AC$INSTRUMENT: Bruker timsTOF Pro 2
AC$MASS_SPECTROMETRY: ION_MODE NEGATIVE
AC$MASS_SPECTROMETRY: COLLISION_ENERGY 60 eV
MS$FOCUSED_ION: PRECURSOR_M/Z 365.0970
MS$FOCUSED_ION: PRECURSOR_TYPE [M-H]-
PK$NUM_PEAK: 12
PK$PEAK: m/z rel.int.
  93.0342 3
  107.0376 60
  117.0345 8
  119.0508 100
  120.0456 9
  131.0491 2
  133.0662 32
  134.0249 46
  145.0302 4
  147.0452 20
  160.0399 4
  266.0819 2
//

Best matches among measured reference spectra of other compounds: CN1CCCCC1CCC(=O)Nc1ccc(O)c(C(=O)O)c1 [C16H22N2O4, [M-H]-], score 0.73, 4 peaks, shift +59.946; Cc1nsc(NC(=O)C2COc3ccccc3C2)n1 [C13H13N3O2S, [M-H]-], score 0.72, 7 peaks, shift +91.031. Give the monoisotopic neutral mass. 366.1038. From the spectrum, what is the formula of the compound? C20H18N2O3S. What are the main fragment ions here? 134.0249 C7H4NO2-; 119.0508 C8H7O-; 107.0376 C6H5NO-. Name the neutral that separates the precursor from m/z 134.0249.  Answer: C13H13NOS. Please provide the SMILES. O=C(Nc1cccc(OCc2cscn2)c1)C1COc2ccccc2C1. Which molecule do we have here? N-{3-[(1,3-thiazol-4-yl)methoxy]phenyl}-3,4-dihydro-2H-1-benzopyran-3-carboxamide.
